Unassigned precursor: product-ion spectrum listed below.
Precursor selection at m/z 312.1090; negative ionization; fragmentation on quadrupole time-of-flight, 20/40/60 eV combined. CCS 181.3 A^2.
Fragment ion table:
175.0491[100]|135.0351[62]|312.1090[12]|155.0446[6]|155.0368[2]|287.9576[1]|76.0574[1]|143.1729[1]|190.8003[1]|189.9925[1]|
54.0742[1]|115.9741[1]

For [M-H]- the neutral molecule weighs 312.1090 + 1.0073 = 313.1163.
Elemental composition C13H14F3N5O (+3.9 ppm, RDBE 8), picked from 37 formulas within 10 ppm.
MS2 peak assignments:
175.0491 C7H6F3N2-, loss of C6H7N3O
135.0351 C7H4FN2-, loss of C6H9F2N3O
These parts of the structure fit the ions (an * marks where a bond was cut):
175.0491 *Nc1cnc(C(F)(F)F)c(C)c1
Compound: Cc1cc(NC(=O)NCCc2cn[nH]c2)cnc1C(F)(F)F; Formula: C13H14F3N5O
